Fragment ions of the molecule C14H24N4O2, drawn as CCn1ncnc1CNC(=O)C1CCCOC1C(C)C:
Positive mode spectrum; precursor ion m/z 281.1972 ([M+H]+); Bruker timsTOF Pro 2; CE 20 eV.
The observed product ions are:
strong (>30%): 127.0984 [C5H11N4+] 127.1123 [C8H15O+] 155.1076 [C9H15O2+] 263.1874 [C14H23N4O+] 281.1980 [C14H25N4O2+]
medium (5-30%): 109.1019 [C8H13+] 110.0718 [C5H8N3+] 209.1402 [C10H17N4O+]
weak (<5%): 71.0495 [C4H7O+] 137.0967 [C9H13O+] 153.0777 [C6H9N4O+] 181.1454 [C9H17N4+]
CCS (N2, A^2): 169.2
